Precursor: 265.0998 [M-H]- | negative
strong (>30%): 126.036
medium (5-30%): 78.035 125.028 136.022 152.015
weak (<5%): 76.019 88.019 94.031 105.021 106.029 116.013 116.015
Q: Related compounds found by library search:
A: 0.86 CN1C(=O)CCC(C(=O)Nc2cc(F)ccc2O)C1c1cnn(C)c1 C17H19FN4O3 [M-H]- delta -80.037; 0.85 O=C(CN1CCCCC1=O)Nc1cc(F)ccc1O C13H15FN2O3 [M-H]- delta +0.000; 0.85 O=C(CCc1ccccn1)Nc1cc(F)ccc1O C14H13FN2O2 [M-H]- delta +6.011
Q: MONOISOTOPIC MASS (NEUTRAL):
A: 266.1067
Q: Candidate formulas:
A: C14H19O3P (-0.4 ppm), C13H15FN2O3 (+1.5 ppm), C8H18N4O4S (+8.3 ppm), C13H15F5 (-8.7 ppm); 21 CHNOPSFCl formulas within 10 ppm
Q: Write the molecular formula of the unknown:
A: C13H15FN2O3
Q: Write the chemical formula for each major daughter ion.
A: 126.036 C6H5FNO-, 125.028 C6H4FNO-, 78.035 C5H4N-
Q: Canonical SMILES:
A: CC1CC(=O)NC(C(=O)Nc2cccc(F)c2O)C1
Q: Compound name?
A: rac-(2R,4R)-N-(3-fluoro-2-hydroxyphenyl)-4-methyl-6-oxopiperidine-2-carboxamide
Q: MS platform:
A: Bruker timsTOF Pro 2
Q: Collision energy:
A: 60 eV
Q: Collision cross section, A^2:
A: 159.7
